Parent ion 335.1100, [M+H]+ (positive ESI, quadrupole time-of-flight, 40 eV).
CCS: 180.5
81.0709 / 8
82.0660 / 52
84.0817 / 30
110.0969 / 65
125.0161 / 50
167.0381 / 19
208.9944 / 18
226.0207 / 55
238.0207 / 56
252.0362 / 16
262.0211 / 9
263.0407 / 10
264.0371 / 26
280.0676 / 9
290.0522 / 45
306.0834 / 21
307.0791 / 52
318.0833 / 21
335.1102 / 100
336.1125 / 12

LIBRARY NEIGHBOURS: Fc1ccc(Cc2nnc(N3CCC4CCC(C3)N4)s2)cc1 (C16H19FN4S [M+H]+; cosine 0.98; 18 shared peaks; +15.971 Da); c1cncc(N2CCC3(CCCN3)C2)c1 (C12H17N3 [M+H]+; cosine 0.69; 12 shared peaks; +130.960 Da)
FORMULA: C16H19ClN4S
FRAGMENTS: 238.0207 C10H9ClN3S+, 226.0207 C9H9ClN3S+, 110.0969 C7H12N+
SMILES: Clc1ccc(Cc2nnc(N3CCC4CCC(C3)N4)s2)cc1
NAME: 3-{5-[(4-chlorophenyl)methyl]-1,3,4-thiadiazol-2-yl}-3,9-diazabicyclo[4.2.1]nonane
